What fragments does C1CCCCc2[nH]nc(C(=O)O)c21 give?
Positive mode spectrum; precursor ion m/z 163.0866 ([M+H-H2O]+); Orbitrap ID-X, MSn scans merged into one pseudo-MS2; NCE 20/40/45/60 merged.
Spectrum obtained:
**large (>30%)** 80.049	81.044	91.054	93.057	108.080	135.091	163.086
**medium (5-30%)** 94.065
